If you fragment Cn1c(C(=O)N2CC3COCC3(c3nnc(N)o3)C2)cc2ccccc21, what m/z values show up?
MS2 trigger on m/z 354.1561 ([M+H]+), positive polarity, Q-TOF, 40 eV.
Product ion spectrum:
158.0605  999 (C10H8NO+)
130.0655  104 (C9H8N+)
89.0393  85
CCS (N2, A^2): 250.4
